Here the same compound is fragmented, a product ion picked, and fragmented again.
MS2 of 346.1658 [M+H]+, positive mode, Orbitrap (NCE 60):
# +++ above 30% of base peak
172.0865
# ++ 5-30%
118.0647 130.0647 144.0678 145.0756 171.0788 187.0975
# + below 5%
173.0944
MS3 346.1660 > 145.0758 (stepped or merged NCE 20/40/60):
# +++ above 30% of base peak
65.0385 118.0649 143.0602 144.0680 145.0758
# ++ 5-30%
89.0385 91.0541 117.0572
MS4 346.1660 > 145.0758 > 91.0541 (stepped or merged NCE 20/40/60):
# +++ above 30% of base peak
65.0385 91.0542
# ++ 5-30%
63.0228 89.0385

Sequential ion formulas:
C20H20N5O+ -(C11H11N3O)-> C9H9N2+ -(C2H2N2)-> C7H7+
Which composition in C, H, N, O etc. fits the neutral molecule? C20H19N5O. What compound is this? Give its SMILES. Cn1nccc1-c1ccc(CNC(=O)Cn2ccc3ccccc32)cn1.
